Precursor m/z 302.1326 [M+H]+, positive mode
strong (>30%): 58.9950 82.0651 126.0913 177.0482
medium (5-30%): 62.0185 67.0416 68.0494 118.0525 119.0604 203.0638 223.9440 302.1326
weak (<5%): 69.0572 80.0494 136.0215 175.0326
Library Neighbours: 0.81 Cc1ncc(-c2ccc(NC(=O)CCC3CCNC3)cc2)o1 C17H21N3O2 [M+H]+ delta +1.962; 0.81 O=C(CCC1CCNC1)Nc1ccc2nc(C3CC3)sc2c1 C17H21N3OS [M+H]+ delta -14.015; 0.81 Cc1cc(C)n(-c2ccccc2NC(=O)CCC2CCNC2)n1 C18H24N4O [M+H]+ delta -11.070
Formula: C16H19N3OS
Fragments: 203.0638 C11H11N2S+; 177.0482 C9H9N2S+; 126.0913 C7H12NO+; 82.0651 C5H8N+; 80.0494 C5H6N+; 69.0572 C4H7N+; 68.0494 C4H6N+; 67.0416 C4H5N+
Groups: amide; secondary amine; benzene ring; pyrrolidine; thiazole
Smiles: O=C(CCC1CCNC1)Nc1ccc(-c2nccs2)cc1
Instrument: Orbitrap ID-X, MSn scans merged into one pseudo-MS2
Collision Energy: merged NCE 20/30/40/60
